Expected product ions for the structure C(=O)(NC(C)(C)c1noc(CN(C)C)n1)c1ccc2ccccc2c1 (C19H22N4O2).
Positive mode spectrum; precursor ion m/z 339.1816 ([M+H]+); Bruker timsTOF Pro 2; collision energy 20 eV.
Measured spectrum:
strong (>30%): 202.087
medium (5-30%): 122.072 155.050
CCS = 184.5
